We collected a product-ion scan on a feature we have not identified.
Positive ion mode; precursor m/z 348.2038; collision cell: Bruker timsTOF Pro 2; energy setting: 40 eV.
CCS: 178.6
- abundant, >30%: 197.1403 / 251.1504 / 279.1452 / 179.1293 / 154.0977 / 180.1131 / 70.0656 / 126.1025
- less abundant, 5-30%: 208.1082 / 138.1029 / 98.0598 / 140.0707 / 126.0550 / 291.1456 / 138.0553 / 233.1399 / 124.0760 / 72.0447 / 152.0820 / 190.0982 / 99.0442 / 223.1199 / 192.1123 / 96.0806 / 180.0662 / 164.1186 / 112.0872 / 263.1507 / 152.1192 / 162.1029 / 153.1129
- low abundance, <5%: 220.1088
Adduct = [M+H]+
Neutral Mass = 347.1957
Precursor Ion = C17H26N5O3+
Fragments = 279.1452 C13H19N4O3+, 251.1504 C12H19N4O2+, 197.1403 C9H17N4O+
Diagnostic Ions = 70.0656 = pyrrolinium (proline/pyrrolidine immonium)
Formula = C17H25N5O3
Rdbe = 8
Groups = amide, lactam, morpholine
Smiles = CCCc1n[nH]c(C2CN(C(=O)C3CC(=O)N(C4CC4)C3)CCO2)n1
